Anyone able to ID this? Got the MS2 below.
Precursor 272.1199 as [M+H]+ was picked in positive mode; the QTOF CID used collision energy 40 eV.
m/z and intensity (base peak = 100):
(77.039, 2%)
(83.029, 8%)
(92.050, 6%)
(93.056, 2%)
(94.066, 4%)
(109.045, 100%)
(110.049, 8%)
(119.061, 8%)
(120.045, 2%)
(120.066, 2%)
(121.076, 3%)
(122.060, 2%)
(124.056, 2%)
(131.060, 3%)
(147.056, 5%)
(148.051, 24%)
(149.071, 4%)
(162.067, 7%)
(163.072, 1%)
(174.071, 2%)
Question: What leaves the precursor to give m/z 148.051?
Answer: C8H9F
Question: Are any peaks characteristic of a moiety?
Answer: 109.045 = fluorobenzyl
Question: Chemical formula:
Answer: C15H14FN3O
Question: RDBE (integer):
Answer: 10
Question: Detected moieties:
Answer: amide, benzene ring, pyrimidine, aryl fluoride
Question: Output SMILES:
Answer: O=C(NCc1ccc(F)cc1)c1cncnc1C1CC1
Question: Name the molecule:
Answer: 4-cyclopropyl-N-[(4-fluorophenyl)methyl]pyrimidine-5-carboxamide
